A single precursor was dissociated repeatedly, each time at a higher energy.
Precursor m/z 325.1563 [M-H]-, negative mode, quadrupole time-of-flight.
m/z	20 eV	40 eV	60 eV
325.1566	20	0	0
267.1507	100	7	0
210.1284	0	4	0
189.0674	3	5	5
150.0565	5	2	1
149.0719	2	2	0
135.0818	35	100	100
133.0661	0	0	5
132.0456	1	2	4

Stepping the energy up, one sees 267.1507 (C17H19N2O-) lose its lead to 135.0818 (C9H11O-).
Write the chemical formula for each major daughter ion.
267.1507 C17H19N2O-, 135.0818 C9H11O-
Formula:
C19H22N2O3
Which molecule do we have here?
N-methyl-3-[2-(2,3,6-trimethylphenoxy)acetamido]benzamide
Annotation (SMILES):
CNC(=O)c1cccc(NC(=O)COc2c(C)ccc(C)c2C)c1
